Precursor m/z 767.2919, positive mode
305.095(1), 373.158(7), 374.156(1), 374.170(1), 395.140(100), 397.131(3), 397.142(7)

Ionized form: [2M+Na]+. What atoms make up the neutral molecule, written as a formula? C20H24N2O3S. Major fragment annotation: 395.140 C20H24N2NaO3S+. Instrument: Bruker timsTOF Pro 2. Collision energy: 20/40/60 eV combined. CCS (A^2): 288.9.
